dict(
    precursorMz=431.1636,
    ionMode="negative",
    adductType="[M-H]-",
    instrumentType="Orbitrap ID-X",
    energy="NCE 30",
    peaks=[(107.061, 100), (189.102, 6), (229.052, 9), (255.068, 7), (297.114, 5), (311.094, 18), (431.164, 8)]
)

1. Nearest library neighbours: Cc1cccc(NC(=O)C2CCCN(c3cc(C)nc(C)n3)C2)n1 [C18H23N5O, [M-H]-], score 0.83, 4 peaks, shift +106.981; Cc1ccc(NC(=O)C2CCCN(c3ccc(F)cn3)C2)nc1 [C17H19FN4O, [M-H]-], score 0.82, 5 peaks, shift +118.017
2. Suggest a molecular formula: C23H21FN6O2
3. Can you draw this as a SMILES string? Cc1cccc(NC(=O)C2CCCN(c3ncnc4onc(-c5ccc(F)cc5)c34)C2)n1
4. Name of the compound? 1-[3-(4-fluorophenyl)-[1,2]oxazolo[5,4-d]pyrimidin-4-yl]-N-(6-methylpyridin-2-yl)piperidine-3-carboxamide
